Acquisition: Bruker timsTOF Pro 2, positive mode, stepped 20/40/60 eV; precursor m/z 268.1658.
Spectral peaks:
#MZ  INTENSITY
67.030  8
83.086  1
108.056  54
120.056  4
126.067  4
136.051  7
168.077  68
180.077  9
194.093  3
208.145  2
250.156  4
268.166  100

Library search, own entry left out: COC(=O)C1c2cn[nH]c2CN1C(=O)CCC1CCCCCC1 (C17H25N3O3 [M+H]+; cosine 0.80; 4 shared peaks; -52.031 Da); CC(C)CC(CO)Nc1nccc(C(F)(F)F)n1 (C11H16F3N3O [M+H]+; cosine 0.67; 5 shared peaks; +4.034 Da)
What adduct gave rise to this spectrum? [M+H]+
Monoisotopic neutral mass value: 267.1583
Which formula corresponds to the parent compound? C13H21N3O3
Formula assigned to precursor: C13H22N3O3+
Main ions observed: 180.077 C8H10N3O2+, 168.077 C7H10N3O2+, 108.056 C5H6N3+
Please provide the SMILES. O(C)C(=O)c1cc(C)nc(NC(CO)C(C)(C)C)n1
